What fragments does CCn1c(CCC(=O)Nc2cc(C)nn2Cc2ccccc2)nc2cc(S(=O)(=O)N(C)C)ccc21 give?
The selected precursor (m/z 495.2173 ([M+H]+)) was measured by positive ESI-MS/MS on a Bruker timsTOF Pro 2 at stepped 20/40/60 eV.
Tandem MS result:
91.055 ... 37 "C7H7+"
159.092 ... 4 "C10H11N2+"
172.100 ... 4 "C11H12N2+"
175.088 ... 4
188.119 ... 21 "C11H14N3+"
200.095 ... 34
223.054 ... 2
263.155 ... 3
308.107 ... 100
310.105 ... 8
495.218 ... 62 "C25H31N6O3S+"
CCS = 214.8
